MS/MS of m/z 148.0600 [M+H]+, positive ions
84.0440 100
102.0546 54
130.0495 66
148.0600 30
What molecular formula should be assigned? C5H9NO4. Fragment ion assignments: 130.0495 C5H8NO3+; 102.0546 C4H8NO2+; 84.0440 C4H6NO+. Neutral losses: H2O (water) to 130.0495; CH2O2 (formic acid (or H2O + CO)) to 102.0546. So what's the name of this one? L-glutamic acid. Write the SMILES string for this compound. C(CC(N)C(=O)O)C(=O)O. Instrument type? Orbitrap ID-X. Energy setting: NCE 15%.
